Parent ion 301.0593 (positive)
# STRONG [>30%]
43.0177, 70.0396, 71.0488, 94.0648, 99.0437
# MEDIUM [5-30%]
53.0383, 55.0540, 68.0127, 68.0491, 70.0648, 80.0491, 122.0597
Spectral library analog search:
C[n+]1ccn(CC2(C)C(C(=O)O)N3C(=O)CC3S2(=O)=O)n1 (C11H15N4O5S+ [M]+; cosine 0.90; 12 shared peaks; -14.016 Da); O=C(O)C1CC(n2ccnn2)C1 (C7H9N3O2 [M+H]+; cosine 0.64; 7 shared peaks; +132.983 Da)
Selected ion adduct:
[M+H]+
Neutral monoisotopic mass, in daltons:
300.0528
Possible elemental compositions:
C11H5FN8O2 (+0.2 ppm), C10H12N4O5S (-2.7 ppm), C10H9FN4O6 (+4.7 ppm); 33 CHNOPSFCl formulas within 5 ppm
Give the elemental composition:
C10H12N4O5S
Functional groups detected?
carboxylic acid; lactam; sulfone
Name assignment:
Tazobactam
What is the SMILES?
CC1(Cn2ccnn2)C(C(=O)O)N2C(=O)CC2S1(=O)=O
Which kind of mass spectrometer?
Orbitrap ID-X
CE:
60% (normalized)
